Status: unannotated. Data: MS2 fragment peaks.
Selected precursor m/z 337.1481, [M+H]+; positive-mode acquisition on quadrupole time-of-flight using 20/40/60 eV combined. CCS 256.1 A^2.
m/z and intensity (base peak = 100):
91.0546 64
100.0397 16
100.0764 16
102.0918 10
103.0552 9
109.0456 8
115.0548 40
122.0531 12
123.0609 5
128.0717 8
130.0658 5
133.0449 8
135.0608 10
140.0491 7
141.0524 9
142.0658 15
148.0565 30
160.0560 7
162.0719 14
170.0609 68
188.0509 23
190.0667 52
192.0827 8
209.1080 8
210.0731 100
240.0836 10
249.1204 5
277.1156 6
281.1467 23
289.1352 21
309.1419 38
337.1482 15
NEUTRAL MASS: 336.1398
FRAGMENTS: 100.0764 C5H10NO+; 100.0397 C4H6NO2+; 91.0546 C7H7+
FORMULA: C16H18F2N4O2
RDBE: 9
GROUPS: amide; methoxy; benzene ring; pyrrolidine
SMILES: COC1CCN(C(=O)c2cn(CC(F)(F)c3ccccc3)nn2)C1
